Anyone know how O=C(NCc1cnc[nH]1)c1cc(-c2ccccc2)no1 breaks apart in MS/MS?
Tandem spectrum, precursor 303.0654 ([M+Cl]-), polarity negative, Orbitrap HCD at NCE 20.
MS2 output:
<mz>187.051 267.089 41.998</mz>
<i>100 72 45</i>
<ann>"C10H7N2O2-" "C14H11N4O2-" "CNO-"</ann>
